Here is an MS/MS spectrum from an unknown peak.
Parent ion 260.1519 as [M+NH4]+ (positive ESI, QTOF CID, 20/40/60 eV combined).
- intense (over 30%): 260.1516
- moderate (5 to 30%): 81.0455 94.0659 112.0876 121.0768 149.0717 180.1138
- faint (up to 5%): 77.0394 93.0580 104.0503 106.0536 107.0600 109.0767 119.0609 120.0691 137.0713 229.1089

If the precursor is [M+NH4]+, then M = 260.1519 - 18.0338 = 242.1181 Da.
Mass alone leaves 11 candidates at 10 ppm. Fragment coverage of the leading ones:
C10H15FN4O2 +0.7 ppm, 71%
C11H19N2O2P -1.4 ppm, 70%
C5H16ClFN8 +4.2 ppm, 49%
C13H14N4O +5.4 ppm, 99%
C10H18N4OS -8.5 ppm, 70%
Going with C13H14N4O here - most fragments fit it, +5.4 ppm off, RDBE 9.
Interpreting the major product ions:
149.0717 C8H9N2O+, loss of C5H9N3
137.0713 C7H9N2O+, loss of C6H9N3
121.0768 C7H9N2+, loss of C6H9N3O
112.0876 C5H10N3+, loss of C8H8N2O
94.0659 C6H8N+, loss of C7H10N4O
Fragmentation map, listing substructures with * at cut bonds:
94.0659 *C(*)c1cccnc1
Matched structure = 3-[1-(1H-imidazole-5-carbonyl)pyrrolidin-2-yl]pyridine, C13H14N4O, O=C(c1cnc[nH]1)N1CCCC1c1cccnc1
